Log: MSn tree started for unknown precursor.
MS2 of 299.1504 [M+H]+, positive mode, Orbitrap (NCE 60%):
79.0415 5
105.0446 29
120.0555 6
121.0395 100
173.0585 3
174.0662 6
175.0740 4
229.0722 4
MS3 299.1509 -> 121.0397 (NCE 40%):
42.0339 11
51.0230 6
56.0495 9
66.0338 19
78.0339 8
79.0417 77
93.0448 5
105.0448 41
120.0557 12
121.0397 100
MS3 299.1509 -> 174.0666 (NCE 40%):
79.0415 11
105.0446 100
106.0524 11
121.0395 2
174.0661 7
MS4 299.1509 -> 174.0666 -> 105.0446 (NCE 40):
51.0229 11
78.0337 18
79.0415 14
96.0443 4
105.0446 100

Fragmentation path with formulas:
C16H19N4O2+ -(C7H11NO)-> C9H8N3O+
{"formula": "C16H18N4O2", "smiles": "O=C1NCCC1(c1nc(-c2ccncc2)no1)C1CCCC1"}
